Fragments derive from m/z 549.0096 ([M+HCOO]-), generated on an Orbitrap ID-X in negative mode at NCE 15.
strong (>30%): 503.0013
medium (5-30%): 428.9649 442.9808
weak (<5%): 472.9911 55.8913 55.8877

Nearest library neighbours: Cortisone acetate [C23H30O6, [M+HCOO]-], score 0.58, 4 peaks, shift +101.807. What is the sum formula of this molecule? C17H15F2IN4O4. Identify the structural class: Organoheterocyclic compounds > Pyridopyrimidines > Pyrido2,3-dpyrimidines. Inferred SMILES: c1(=O)c2c(Nc3ccc(I)cc3F)c(F)c(=O)n(C)c2ncn1CC(O)CO.
